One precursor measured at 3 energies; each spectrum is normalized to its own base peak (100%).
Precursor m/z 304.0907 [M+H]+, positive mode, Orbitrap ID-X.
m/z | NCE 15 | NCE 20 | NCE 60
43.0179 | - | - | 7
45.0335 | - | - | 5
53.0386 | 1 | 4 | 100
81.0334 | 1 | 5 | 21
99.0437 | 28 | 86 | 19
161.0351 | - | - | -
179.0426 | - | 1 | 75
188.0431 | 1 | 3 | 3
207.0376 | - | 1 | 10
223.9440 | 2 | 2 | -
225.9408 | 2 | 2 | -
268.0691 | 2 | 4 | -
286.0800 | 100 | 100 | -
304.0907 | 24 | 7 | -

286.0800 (C12H11F3N3O2+) dominates at low energy and 53.0386 (C4H5+) at high energy.
FORMULA	C12H12F3N3O3
SMILES	Cc1cc(C(F)(F)F)nc(C(=O)NCC2(C(=O)O)CC2)n1
